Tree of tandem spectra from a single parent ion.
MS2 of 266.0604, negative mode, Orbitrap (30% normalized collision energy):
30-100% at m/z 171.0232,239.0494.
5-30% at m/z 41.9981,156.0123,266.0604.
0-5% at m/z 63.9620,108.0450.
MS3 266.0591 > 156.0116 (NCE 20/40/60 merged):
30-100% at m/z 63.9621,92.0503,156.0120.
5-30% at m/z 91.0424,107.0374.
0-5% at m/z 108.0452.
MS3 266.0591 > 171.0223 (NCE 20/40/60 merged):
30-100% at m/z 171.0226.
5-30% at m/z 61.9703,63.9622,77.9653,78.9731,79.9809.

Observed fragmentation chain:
C11H12N3O3S- -(C5H6N2O)-> C6H6NO2S-
C11H12N3O3S- -(C5H5NO)-> C6H7N2O2S-
1. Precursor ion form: [M-H]-
2. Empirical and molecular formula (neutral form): C11H13N3O3S
3. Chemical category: Benzene and substituted derivatives / Benzenesulfonamides
4. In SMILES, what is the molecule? Cc1noc(NS(=O)(=O)c2ccc(N)cc2)c1C
5. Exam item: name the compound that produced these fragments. sulfisoxazole
